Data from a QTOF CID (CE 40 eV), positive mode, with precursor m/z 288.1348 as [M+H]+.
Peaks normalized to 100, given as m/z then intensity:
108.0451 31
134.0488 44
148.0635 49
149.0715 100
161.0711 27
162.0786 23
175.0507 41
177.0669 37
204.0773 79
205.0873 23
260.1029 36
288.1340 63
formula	C15H17N3O3
smiles	COc1ccn2c(C(=O)N3CCOCC34CC4)cnc2c1
